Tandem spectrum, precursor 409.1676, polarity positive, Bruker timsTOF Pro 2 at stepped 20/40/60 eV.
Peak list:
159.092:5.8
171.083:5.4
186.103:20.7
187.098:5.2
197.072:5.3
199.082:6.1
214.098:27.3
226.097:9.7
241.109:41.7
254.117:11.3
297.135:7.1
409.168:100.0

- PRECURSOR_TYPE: [M+H]+
- Elemental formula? C22H21FN4O3
- Report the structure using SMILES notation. c1cccc(OCC(O)Cn2cnc3c(cnn3-c3cc(C)cc(C)c3)c2=O)c1F
